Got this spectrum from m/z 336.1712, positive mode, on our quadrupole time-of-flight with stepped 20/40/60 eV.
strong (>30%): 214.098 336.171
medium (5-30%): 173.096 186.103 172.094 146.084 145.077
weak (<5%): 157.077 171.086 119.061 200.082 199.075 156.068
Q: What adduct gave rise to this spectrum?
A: [M+H]+
Q: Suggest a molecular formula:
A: C20H21N3O2
Q: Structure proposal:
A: Cc1cccc(C)c1OCC(=O)Nc1cccc(-c2nccn2C)c1
